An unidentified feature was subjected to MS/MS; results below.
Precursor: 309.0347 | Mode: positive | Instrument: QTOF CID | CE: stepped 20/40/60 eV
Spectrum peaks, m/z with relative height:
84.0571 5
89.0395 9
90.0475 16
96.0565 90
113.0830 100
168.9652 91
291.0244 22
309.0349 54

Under [M+H]+, neutral M equals 309.0347 - 1.0073 = 308.0274 Da.
Elemental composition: C12H13BrN4O, +0.5 ppm, RDBE 8.
Sub-formulas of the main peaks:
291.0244 C12H12BrN4+, loss of water (H2O)
168.9652 C7H6Br+, loss of C5H8N4O
113.0830 C4H9N4+, loss of C8H5BrO
96.0565 C4H6N3+, loss of C8H8BrNO
90.0475 C7H6+, loss of C5H8BrN4O
89.0395 C7H5+, loss of C5H9BrN4O
84.0571 C3H6N3+, loss of C9H8BrNO
Fragment-to-structure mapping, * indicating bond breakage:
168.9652 *Cc1cccc(Br)c1
113.0830 *NCc1n[nH]c(C)n1
96.0565 *Cc1n[nH]c(C)n1
90.0475 *Cc1cccc(*)c1
Matched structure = 2-(3-bromophenyl)-N-[(5-methyl-1H-1,2,4-triazol-3-yl)methyl]acetamide, C12H13BrN4O, Cc1nc(CNC(=O)Cc2cccc(Br)c2)n[nH]1
